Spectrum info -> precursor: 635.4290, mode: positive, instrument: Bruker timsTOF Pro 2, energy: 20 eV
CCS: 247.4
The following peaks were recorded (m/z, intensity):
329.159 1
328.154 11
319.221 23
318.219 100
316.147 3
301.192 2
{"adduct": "[2M+H]+", "formula": "C18H27N3O2", "fragments": "318.219 C18H28N3O2+", "smiles": "C(CCC)c1ccc(CC(=O)N2CCCN(C(N)=O)CC2)cc1"}
